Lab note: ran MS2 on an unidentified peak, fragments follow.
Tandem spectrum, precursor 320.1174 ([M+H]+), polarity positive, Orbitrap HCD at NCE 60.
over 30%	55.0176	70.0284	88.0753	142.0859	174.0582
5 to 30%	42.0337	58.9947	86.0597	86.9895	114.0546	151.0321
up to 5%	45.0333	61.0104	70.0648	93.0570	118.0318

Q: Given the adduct [M+H]+, what is the neutral mass? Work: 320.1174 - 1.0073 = 319.1101 Da.
At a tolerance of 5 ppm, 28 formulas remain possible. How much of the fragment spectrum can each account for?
C14H17N5O2S -0.5 ppm, 100%
C11H15F2N5O4 +2.9 ppm, 84%
C13H21NO6S +3.7 ppm, 94%
C11H18FN5O3S -4.1 ppm, 100%
Equal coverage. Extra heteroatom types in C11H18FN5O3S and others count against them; C14H17N5O2S stands (-0.5 ppm, RDBE 9).
Candidate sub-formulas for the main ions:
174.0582 C7H12NO2S+, loss of C7H6N4
142.0859 C7H12NO2+, loss of C7H6N4S
88.0753 C4H10NO+, loss of C10H8N4OS
70.0284 C3H4NO+, loss of C11H14N4OS
55.0176 C3H3O+, loss of C11H15N5OS
Fragmentation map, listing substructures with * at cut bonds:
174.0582 *SCCC(=O)N1CCOCC1
142.0859 *CCC(=O)N1CCOCC1
88.0753 *N1CCOCC1
55.0176 *CCC(*)=O
The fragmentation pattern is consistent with c1(SCCC(=O)N2CCOCC2)nnnn1-c1ccccc1, formula C14H17N5O2S.
